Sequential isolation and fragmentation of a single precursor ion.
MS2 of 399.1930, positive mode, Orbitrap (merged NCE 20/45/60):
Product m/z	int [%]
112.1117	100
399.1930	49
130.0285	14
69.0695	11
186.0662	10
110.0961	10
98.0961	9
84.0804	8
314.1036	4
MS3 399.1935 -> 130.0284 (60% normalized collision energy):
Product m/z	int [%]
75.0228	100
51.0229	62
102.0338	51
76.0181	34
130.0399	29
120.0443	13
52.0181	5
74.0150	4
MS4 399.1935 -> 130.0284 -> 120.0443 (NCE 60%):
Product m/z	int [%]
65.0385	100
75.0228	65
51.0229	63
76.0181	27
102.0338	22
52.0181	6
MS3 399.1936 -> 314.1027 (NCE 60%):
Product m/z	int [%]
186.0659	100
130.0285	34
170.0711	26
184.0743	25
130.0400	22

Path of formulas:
C23H23N6O+ -(C15H19N5)-> C8H4NO+
C23H23N6O+ -(C5H11N)-> C18H12N5O+
Adduct: [M+H]+
Formula: C23H22N6O
Smiles: N#Cc1ccc(-c2nc(-c3ccc4c(c3)ncn4CCN3CCCCC3)no2)cc1
Name: 4-(3-{1-[2-(PIPERIDIN-1-YL)ETHYL]-1H-1,3-BENZODIAZOL-5-YL}-1,2,4-OXADIAZOL-5-YL)BENZONITRILE
